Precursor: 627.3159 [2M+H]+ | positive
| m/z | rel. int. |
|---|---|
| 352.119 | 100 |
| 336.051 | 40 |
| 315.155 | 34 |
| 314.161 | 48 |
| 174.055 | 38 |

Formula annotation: C16H19N5O2. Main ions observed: 314.161 C16H20N5O2+, 174.055 C10H8NO2+. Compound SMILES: CCN(CC(C)c1nn[nH]n1)C(=O)c1cc2cccc(C)c2o1. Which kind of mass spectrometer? Bruker timsTOF Pro 2. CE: 20 eV. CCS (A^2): 237.7.
